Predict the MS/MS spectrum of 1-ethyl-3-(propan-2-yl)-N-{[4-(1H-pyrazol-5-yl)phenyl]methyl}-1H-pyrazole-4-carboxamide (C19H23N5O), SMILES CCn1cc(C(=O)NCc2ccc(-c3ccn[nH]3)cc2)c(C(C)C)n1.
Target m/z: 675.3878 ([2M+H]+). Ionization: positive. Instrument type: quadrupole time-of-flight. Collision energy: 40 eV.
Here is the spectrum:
157.077 540
165.102 28
194.130 88
338.199 999
CCS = 271.1
